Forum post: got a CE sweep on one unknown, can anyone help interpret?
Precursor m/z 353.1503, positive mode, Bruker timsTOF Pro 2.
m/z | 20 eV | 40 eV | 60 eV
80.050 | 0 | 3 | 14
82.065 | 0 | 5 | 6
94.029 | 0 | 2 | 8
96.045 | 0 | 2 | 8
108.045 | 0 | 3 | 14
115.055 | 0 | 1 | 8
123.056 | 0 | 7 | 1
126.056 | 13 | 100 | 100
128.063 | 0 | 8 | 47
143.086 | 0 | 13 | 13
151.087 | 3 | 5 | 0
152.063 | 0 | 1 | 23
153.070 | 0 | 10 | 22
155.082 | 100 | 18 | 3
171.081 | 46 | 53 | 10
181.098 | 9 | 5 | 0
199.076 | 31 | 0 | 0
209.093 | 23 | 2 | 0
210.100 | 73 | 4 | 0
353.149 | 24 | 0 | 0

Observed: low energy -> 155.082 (C7H11N2O2+) base peak; high energy -> 126.056 (C6H8NO2+) base peak.
- Which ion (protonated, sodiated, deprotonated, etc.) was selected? [M+H]+
- Predicted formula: C20H20N2O4
- What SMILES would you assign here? c1c(C2CN(C(=O)C(C)Oc3cccc4ccccc34)C2)noc1CO
